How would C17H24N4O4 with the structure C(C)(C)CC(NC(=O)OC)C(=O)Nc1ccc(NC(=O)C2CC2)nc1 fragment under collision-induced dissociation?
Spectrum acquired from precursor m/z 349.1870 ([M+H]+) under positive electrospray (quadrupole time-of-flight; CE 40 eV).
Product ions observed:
strong (>30%): 88.039 [C3H6NO2+] 110.072 [C5H8N3+] 144.102 [C7H14NO2+] 147.056 [C8H7N2O+] 160.087 [C9H10N3+] 178.098 [C9H12N3O+] 189.103 [C11H13N2O+]
medium (5-30%): 102.055 [C4H8NO2+] 136.051 [C6H6N3O+] 186.067 [C10H8N3O+] 204.077 [C10H10N3O2+] 218.092 [C11H12N3O2+]
